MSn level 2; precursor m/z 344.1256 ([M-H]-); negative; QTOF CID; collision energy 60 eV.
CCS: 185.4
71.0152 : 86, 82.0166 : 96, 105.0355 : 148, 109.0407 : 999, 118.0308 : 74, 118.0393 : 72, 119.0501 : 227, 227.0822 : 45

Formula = C17H19N3O5
Precursor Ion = C17H18N3O5-
Fragments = 119.0501 C8H7O-; 109.0407 C5H5N2O-; 105.0355 C7H5O-
Rdbe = 10
Groups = carboxylic acid; amide; methoxy; benzene ring
Smiles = OC(=O)C(CNC(=O)c1ccc(=O)n(C)n1)Cc1ccccc1OC
